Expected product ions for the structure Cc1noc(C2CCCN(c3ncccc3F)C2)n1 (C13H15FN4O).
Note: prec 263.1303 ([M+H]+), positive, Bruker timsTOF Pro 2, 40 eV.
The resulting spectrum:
67.054:32 82.065:11 94.066:26 96.025:31 113.052:39 114.035:20 125.051:45 125.071:9 137.051:14 139.067:100 151.067:55 151.087:42 177.083:11 179.099:51 189.083:16 205.077:11
Ion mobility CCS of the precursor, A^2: 152.3
